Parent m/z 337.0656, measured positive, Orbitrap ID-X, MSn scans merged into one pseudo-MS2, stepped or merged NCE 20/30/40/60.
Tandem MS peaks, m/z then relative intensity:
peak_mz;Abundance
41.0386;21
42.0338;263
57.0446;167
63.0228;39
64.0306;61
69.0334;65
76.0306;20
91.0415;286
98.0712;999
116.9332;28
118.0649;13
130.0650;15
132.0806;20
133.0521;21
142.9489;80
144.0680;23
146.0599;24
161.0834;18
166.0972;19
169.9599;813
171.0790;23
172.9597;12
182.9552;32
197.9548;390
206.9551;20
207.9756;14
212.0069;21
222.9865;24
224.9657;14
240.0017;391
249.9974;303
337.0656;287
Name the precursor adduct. [M+H]+
Formula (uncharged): C14H17BrN4O
Elucidated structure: Cc1nc(C)n(CC(C)C(=O)Nc2ccc(Br)cc2)n1
